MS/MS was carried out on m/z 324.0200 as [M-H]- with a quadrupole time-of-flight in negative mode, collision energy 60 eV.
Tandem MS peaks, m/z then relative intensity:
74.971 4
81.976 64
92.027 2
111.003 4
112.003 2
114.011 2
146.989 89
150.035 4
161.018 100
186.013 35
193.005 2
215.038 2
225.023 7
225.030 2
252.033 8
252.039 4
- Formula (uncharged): C12H9F2N5S2
- Contained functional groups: aniline nitrogen, pyridine, thiazole
- Report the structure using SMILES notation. FC(F)c1nnc(NCc2csc(-c3ccccn3)n2)s1
- Name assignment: 5-(difluoromethyl)-N-{[2-(pyridin-2-yl)-1,3-thiazol-4-yl]methyl}-1,3,4-thiadiazol-2-amine
